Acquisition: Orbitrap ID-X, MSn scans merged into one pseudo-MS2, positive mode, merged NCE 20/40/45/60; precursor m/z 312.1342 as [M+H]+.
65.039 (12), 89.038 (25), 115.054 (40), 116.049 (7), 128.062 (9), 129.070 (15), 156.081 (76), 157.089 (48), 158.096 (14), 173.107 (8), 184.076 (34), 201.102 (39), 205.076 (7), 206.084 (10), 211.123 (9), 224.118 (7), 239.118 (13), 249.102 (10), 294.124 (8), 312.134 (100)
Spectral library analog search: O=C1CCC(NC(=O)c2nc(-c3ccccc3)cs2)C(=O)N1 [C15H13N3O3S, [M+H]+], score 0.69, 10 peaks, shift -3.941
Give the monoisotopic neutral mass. 311.1270
Possible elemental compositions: C17H17N3O3 (-0.2 ppm), C9H18F5N3O3 (+0.3 ppm), C8H19FN7O3P (-0.6 ppm), C13H21F3NO2P (+2.3 ppm), C10H23ClN5O2P (-2.8 ppm); 18 CHNOPSFCl formulas within 5 ppm
What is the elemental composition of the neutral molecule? C17H17N3O3
Fragment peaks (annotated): 201.102 C12H13N2O+, 157.089 C11H11N+, 156.081 C11H10N+
Report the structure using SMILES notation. c1c(C)nc2ccc(C)cc2c1C(=O)NC1CCC(=O)NC1=O
